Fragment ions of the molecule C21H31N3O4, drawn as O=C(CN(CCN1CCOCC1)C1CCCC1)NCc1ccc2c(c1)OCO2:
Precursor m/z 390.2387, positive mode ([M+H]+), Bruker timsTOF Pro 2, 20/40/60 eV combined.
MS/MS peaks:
Intense [30-100%] at m/z 114.092 [C6H12NO+], 135.045 [C8H7O2+], 390.240 [C21H32N3O4+].
Moderate [5-30%] at m/z 70.065 [C4H8N+].
Faint [0-5%] at m/z 84.081 [C5H10N+], 303.171 [C17H23N2O3+].
